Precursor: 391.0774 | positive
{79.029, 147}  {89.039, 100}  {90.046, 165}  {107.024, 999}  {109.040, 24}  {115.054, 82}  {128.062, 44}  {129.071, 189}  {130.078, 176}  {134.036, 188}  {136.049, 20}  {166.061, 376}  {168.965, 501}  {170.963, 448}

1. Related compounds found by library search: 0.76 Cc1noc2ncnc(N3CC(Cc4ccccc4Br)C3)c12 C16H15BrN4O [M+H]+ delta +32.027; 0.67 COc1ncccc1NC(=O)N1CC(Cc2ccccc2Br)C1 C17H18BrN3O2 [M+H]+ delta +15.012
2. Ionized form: [M+H]+
3. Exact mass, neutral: 390.0691
4. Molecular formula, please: C17H19BrN4O2
5. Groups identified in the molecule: methoxy; urea; benzene ring; pyrimidine; aryl bromide
6. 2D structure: COCc1cc(NC(=O)N2CC(Cc3ccccc3Br)C2)ncn1
7. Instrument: Bruker timsTOF Pro 2
8. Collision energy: 60 eV
9. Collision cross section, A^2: 191.1
